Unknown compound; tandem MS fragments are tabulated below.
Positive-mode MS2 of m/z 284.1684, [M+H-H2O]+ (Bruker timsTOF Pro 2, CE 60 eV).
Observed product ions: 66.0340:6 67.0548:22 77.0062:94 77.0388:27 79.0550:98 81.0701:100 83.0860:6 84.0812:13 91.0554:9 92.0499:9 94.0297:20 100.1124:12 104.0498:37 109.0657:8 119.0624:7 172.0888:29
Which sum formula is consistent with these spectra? C15H27NO3S
Annotated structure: CCC1(CC)CN(C(=O)CC2(O)CCCC2)CCS1=O
